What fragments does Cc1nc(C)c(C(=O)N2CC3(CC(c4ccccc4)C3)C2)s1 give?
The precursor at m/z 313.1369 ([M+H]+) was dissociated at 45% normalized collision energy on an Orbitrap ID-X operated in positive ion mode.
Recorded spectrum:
**S (over 30%)** 140.0163, 169.0430, 209.0744
**M (5 to 30%)** 70.9949, 73.0105, 91.0541, 112.0214, 114.0371, 129.0698, 313.1370
**W (up to 5%)** 157.0429, 157.1011
